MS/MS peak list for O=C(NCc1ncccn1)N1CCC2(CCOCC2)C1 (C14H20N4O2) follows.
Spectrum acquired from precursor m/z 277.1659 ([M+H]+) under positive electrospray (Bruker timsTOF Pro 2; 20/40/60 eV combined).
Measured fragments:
79.0548 [11]; 81.0704 [7]; 93.0454 [24]; 136.0509 [100]; 138.0917 [20]; 142.1229 [74]; 168.1023 [24]; 277.1663 [40]
